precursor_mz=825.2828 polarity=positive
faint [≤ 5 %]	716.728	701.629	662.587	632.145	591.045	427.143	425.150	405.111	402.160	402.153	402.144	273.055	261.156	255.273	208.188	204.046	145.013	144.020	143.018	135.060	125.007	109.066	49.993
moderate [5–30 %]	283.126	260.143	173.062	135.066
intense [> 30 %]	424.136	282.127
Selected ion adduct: [2M+Na]+. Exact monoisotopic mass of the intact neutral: 401.1461. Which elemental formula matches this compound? C22H24FNO3S. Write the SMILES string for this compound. O=C(NC1CC1c1cccc(F)c1)C1(S(=O)(=O)c2ccccc2)CCCCC1. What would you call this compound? 1-(benzenesulfonyl)-N-[(1R,2S)-2-(3-fluorophenyl)cyclopropyl]cyclohexane-1-carboxamide. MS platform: Bruker timsTOF Pro 2. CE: 60 eV. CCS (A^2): 268.4.
